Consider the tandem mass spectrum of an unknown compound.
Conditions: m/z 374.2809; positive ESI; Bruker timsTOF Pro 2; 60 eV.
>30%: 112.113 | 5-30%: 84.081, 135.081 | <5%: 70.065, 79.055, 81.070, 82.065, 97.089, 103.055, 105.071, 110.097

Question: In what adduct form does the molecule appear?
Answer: [M+H]+
Question: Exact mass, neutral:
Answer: 373.2729
Question: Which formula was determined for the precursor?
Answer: C22H36N3O2+
Question: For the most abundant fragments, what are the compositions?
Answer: 135.081 C9H11O+; 112.113 C7H14N+; 105.071 C8H9+; 84.081 C5H10N+
Question: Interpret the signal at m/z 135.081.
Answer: C9H11O+
Question: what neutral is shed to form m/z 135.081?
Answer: C13H25N3O
Question: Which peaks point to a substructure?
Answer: 84.081 = tetrahydropyridinium (piperidine type)
Question: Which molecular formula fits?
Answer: C22H35N3O2
Question: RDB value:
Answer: 7
Question: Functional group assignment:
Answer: amide, methoxy, tertiary amine, benzene ring, piperidine, piperazine
Question: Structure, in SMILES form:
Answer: COc1ccccc1C(C)CC(=O)N1CCN(CC2CCCCN2C)CC1
